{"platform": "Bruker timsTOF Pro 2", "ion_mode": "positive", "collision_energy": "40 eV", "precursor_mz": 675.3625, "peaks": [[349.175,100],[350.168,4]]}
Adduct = [2M+Na]+
Formula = C17H22N6O
Fragments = 349.175 C17H22N6NaO+
